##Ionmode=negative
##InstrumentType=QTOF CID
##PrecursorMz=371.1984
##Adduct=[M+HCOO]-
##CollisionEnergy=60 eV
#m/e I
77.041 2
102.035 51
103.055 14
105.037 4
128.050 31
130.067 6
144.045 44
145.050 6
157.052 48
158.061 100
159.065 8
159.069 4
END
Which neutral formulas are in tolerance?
C20H26N2O2 (+2.4 ppm), C12H31ClN6S (-5.4 ppm), C17H30N2O2S (-8.0 ppm), C25H26 (-10.0 ppm); 28 CHNOPSFCl formulas within 10 ppm
Which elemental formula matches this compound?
C20H26N2O2
Fragment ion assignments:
159.069 C10H9NO-, 158.061 C10H8NO-, 144.045 C9H6NO-, 130.067 C9H8N-, 128.050 C9H6N-
Functional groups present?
amide, benzene ring, pyridine
What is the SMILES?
O=C(Cn1ccc(=O)c2ccccc21)NCCCC1CCCCC1
